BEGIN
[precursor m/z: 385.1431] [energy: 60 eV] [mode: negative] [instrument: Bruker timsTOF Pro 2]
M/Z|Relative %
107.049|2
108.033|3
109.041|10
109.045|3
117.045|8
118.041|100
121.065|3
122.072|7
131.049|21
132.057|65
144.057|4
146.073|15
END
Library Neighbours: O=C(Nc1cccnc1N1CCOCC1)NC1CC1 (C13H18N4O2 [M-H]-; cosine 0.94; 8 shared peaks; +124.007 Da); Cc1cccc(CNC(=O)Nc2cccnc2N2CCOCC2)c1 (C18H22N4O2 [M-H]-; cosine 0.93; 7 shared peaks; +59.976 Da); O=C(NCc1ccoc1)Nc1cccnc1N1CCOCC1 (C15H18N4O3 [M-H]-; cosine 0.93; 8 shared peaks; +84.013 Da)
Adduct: [M-H]-
Candidate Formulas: C20H23ClN4O2 (-1.5 ppm), C15H23ClF4N4O (+1.9 ppm), C16H19ClN10 (+5.5 ppm), C22H27O2PS (+8.9 ppm), C16H29Cl2FN2O3 (-9.2 ppm); 114 CHNOPSFCl formulas within 10 ppm
Formula: C20H23ClN4O2
Fragments: 146.073 C8H8N3-; 144.057 C8H6N3-; 132.057 C7H6N3-; 122.072 C6H8N3-; 118.041 C6H4N3-; 117.045 C7H5N2-; 109.041 C5H5N2O-
Rdbe: 11
Smiles: O=C(Nc1cccnc1N1CCOCC1)NC(c1ccc(Cl)cc1)C1CC1
